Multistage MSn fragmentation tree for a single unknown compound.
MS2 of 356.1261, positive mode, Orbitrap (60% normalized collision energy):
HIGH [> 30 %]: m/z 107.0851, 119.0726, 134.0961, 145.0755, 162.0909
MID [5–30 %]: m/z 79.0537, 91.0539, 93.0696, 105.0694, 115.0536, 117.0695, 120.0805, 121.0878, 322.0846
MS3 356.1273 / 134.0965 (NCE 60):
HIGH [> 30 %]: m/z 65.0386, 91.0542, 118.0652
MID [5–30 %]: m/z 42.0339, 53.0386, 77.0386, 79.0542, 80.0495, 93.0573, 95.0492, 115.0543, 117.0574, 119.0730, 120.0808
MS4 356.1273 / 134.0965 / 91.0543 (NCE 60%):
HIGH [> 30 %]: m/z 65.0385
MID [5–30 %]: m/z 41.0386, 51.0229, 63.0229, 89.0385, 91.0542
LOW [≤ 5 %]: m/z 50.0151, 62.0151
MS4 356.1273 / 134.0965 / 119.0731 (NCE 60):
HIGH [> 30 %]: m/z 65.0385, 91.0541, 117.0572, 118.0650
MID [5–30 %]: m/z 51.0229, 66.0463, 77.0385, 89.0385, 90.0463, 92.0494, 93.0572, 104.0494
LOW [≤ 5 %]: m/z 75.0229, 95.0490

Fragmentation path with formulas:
C18H19ClN5O+, minus C9H7ClN4O gives C9H12N+, minus C2H5N gives C7H7+
C18H19ClN5O+, minus C9H7ClN4O gives C9H12N+, minus CH3 gives C8H9N+
Adduct	[M+H]+
Formula	C18H18ClN5O
Smiles	n1(-c2ncccc2Cl)ccc(NC(=O)c2ccc(C(C)C)nc2C)n1
